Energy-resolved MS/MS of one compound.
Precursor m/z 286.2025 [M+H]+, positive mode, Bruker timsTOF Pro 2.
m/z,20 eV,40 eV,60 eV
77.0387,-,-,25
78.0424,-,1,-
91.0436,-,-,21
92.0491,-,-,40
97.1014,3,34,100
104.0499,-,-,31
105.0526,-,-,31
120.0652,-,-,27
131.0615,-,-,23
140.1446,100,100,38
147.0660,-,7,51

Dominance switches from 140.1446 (C9H18N+) to 97.1014 (C7H13+) across the collision energy range.
FRAGMENTS	147.0660 C7H7N4+, 140.1446 C9H18N+, 97.1014 C7H13+, 77.0387 C6H5+
FORMULA	C16H23N5
SMILES	CN(Cc1nnnn1-c1ccccc1)C1CCCCCC1
